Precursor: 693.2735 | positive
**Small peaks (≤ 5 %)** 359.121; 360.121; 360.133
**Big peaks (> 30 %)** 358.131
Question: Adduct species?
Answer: [2M+Na]+
Question: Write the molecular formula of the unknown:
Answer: C15H21N5O2S
Question: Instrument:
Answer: Bruker timsTOF Pro 2
Question: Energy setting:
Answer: 20 eV
Question: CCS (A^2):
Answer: 266.9
